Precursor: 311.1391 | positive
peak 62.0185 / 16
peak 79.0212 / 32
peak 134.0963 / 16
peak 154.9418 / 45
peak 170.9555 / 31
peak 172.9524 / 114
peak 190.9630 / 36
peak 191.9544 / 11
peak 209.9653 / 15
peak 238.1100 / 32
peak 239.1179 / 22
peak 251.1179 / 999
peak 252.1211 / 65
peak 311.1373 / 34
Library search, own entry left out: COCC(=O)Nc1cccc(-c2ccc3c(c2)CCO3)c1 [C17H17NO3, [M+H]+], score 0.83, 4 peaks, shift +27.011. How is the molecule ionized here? [M+H]+. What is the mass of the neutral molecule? 310.1317. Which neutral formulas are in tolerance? C18H18N2O3 (+0.3 ppm), C13H21F3N2OS (-2.7 ppm), C12H24Cl2N4O (-2.9 ppm); 20 CHNOPSFCl formulas within 5 ppm. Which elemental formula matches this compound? C18H18N2O3. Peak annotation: 251.1179 C16H15N2O+; 238.1100 C15H14N2O+. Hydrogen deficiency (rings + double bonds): 11. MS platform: Orbitrap ID-X. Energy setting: NCE 30%.
